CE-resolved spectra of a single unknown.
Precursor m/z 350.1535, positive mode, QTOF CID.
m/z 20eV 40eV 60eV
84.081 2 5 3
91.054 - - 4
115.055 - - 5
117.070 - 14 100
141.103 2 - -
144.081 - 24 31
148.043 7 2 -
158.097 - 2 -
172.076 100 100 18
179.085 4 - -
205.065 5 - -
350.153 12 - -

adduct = [M+H]+
fragments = 172.076 C11H10NO+; 144.081 C10H10N+
formula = C17H23N3O3S
smiles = c1c(C)cc(C)c2cc(C(=O)N3CCC(S(=O)(=O)NC)CC3)[nH]c12
